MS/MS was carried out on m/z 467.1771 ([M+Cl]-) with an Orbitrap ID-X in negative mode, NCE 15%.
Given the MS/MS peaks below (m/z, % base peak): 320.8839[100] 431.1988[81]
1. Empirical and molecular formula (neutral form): C24H25FN6O
